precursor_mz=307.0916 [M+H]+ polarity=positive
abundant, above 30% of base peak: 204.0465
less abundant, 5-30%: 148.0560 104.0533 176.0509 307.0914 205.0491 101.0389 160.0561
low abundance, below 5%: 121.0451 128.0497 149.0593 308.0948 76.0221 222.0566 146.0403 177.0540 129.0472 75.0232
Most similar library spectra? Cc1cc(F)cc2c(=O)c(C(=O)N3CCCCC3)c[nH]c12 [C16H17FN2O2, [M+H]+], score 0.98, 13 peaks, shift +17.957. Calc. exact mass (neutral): 306.0838. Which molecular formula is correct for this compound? C15H15FN2O2S. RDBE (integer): 9. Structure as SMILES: Cc1cc(F)cc2c(=O)c(C(=O)N3CCSCC3)c[nH]c12. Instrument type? Bruker timsTOF Pro 2. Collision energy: stepped 20/40/60 eV. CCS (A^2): 169.0.
